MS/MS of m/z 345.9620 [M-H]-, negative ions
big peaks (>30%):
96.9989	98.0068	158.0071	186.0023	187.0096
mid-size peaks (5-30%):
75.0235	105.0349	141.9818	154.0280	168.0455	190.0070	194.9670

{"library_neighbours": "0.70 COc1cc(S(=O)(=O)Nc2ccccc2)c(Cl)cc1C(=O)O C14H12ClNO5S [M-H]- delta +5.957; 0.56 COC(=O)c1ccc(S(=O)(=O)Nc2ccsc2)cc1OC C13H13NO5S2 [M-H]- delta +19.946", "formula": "C12H10ClNO5S2", "smiles": "COc1cc(S(=O)(=O)Nc2ccsc2)c(Cl)cc1C(=O)O", "instrument": "Bruker timsTOF Pro 2", "collision_energy": "60 eV", "ccs": "167.4"}
